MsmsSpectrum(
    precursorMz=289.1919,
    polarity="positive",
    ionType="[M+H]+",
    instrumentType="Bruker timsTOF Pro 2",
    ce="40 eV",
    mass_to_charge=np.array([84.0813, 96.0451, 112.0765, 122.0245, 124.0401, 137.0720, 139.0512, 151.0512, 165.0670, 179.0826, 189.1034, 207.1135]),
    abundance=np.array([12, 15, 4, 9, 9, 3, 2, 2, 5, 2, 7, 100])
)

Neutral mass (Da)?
288.1838
Deduce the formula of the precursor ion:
C17H25N2O2+
Which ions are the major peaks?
207.1135 C11H15N2O2+, 189.1034 C11H13N2O+, 165.0670 C8H9N2O2+, 124.0401 C6H6NO2+, 122.0245 C6H4NO2+, 112.0765 C6H10NO+, 96.0451 C5H6NO+, 84.0813 C5H10N+
Propose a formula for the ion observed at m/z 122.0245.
C6H4NO2+
The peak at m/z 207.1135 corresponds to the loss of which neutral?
C6H10
Provide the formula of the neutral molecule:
C17H24N2O2
Q: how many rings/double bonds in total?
7
What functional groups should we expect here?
amide, pyridine, pyrrolidine
Report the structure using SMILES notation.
CC1CCCN1C(=O)c1ccnc(OC2CCCCC2)c1
